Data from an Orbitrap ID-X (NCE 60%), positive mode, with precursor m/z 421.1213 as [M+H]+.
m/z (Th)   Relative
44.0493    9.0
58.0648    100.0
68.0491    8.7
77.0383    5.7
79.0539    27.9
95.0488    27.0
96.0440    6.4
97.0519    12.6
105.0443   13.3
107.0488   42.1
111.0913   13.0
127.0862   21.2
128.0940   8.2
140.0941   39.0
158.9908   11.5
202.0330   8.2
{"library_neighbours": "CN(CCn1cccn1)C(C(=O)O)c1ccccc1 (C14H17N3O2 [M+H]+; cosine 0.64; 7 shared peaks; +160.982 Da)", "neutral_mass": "420.1155", "formula": "C20H21FN2O5S", "smiles": "O=C(COc1ccccc1)N1CC2CN(S(=O)(=O)c3ccc(F)cc3)CC(C1)O2"}
